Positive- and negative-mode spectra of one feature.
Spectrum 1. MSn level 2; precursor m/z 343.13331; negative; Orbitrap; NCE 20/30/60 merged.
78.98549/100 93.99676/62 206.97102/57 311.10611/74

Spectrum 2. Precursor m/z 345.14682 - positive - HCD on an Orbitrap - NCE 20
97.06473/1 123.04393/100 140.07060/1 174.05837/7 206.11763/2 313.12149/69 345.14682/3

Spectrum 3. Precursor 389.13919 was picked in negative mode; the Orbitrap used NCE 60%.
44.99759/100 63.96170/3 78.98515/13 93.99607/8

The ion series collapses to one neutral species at 344.1406 from 343.13331 as [M-H]-, 344.1395 from 345.14682 as [M+H]+, 344.1410 from 389.13919 as [M+HCOO]-.
{"formula": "C15H24N2O5S", "fragments": "from the [M-H]- precursor, 311.10611 C14H19N2O4S-; 93.99676 CH4NO2S-; 78.98549 CH3O2S-", "smiles": "COC1(CNC(=O)c2cc(C)oc2C)CCN(S(C)(=O)=O)CC1"}
